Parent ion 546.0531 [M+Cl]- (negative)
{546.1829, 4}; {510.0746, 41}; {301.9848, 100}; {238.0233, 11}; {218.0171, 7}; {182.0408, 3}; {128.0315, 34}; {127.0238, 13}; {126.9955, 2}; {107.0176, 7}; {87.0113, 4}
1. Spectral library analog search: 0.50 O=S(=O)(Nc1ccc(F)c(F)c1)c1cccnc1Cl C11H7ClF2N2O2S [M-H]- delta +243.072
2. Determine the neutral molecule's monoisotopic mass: 511.0832
3. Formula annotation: C24H21ClF3NO4S
4. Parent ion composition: C24H21Cl2F3NO4S-
5. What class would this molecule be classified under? Benzene and substituted derivatives / Sulfanilides
6. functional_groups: carboxylic acid, aniline nitrogen, sulfonamide, benzene ring, aryl fluoride, aryl chloride
7. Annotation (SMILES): CC(c1ccc(F)cc1CCCC(=O)O)N(c1cc(F)ccc1F)S(=O)(=O)c1ccc(Cl)cc1
8. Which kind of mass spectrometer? Orbitrap ID-X, MSn scans merged into one pseudo-MS2
9. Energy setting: NCE 15/20/40/60 merged
